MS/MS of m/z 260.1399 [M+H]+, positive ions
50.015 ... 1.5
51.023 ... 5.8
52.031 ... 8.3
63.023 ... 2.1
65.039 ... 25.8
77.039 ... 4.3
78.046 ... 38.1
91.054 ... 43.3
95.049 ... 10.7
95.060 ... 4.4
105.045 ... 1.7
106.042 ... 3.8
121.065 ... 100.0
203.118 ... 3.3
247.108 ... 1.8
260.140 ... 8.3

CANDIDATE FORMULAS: C7H17N9S (-0.5 ppm), C6H19ClFN7O (+1.0 ppm), C14H17N3O2 (+2.1 ppm), C12H22NO3P (-4.3 ppm), C11H21ClF3N (+4.5 ppm); 8 CHNOPSFCl formulas within 5 ppm
FORMULA: C14H17N3O2
SMILES: C(c1cccc(OC)c1)N(C)C(=O)c1[nH]ncc1C
INSTRUMENT: Orbitrap ID-X, MSn scans merged into one pseudo-MS2
COLLISION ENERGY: stepped or merged NCE 15/20/40/60
